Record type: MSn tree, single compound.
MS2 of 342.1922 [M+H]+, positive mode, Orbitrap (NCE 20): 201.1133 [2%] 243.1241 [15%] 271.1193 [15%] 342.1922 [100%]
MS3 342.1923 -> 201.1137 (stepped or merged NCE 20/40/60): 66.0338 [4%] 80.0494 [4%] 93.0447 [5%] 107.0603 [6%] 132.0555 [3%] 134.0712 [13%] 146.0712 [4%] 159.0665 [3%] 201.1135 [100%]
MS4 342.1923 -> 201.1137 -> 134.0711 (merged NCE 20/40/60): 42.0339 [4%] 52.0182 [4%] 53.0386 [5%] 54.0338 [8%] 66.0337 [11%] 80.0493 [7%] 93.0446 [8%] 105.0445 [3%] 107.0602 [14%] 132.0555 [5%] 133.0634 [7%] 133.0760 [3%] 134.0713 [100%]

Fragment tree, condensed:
C18H24N5O2+ -(C7H11NO2)-> C11H13N4+
Question: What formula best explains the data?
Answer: C18H23N5O2
Question: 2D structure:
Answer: O=C(C1CN(c2nccn3nc(C4CC4)cc23)CCO1)N1CCCC1
